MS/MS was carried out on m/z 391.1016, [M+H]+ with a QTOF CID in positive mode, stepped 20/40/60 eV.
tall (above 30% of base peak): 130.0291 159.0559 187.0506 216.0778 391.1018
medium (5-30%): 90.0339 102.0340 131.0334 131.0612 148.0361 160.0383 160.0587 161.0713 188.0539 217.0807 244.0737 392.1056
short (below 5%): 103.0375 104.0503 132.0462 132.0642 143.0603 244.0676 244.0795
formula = C18H13F3N4O3
groups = amide; benzene ring; aryl fluoride
smiles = C(=O)(NCC(=O)Nc1ccc(F)c(F)c1F)c1nn(C)c(=O)c2ccccc12
